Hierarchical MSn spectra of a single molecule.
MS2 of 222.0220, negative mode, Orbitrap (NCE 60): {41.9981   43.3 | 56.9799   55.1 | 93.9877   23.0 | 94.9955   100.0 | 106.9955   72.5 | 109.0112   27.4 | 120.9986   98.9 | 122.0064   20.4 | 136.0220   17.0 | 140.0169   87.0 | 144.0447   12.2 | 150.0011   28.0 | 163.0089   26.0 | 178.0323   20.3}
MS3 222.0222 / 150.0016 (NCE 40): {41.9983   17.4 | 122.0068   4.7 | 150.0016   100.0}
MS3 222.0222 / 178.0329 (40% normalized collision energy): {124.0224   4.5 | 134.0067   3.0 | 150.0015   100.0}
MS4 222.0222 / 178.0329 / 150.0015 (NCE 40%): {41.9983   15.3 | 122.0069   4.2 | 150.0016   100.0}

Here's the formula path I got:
C10H8NO3S-, minus C3H4O2 gives C7H4NOS-
C10H8NO3S-, minus CO2 gives C9H8NOS-, minus C2H4 gives C7H4NOS-
{"adduct": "[M-H]-", "formula": "C10H9NO3S", "smiles": "O=C1CCSc2ccc(C(=O)O)cc2N1", "name": "4-oxo-2,3,4,5-tetrahydro-1,5-benzothiazepine-7-carboxylic acid"}
